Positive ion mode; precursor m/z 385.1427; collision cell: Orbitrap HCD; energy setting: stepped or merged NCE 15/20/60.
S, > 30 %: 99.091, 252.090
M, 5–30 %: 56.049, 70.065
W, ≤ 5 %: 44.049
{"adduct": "[M+H]+", "neutral_mass": "384.1353", "candidate_formulas": "C20H21ClN4O2 (+0.3 ppm), C12H24F4N2O5S (+3.2 ppm), C14H21F4N4O2P (+4.2 ppm), C20H23F3O2S (-4.3 ppm); 68 CHNOPSFCl formulas within 5 ppm", "formula": "C20H21ClN4O2", "smiles": "O=C(NCc1ccccc1)N1CCN(Cc2nc3cc(Cl)ccc3o2)CC1"}
